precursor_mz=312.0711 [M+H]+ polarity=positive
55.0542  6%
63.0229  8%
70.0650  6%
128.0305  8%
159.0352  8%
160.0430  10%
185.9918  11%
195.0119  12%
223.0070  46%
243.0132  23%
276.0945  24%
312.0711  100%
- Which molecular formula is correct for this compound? C14H12ClF2N3O
- Parent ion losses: ClH (hydrogen chloride) to 276.0945
- Structural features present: benzene ring; pyrrolidine; aryl fluoride; aryl chloride
- Give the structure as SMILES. O=c1c(Cl)c(N2CCCC2)cnn1-c1ccc(F)cc1F
- MS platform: Orbitrap ID-X, MSn scans merged into one pseudo-MS2
- Which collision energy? merged NCE 20/40/45/60
